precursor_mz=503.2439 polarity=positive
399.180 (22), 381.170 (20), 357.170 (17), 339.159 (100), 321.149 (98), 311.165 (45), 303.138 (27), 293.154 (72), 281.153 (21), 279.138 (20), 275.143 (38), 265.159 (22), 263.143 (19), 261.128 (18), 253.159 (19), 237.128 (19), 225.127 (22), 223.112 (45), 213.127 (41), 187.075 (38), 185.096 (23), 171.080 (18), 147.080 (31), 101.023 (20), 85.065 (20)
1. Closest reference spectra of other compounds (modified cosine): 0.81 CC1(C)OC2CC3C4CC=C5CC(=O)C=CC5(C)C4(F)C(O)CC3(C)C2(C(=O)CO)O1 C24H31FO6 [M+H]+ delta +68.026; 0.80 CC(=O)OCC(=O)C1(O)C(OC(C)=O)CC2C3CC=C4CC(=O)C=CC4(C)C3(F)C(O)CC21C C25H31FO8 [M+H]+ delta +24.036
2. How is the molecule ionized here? [M+H]+
3. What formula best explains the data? C28H35FO7
4. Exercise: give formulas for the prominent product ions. 339.159 C21H23O4+, 321.149 C21H21O3+, 311.165 C20H23O3+, 223.112 C16H15O+, 213.127 C15H17O+
5. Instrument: Orbitrap ID-X
6. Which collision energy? 20% (normalized)
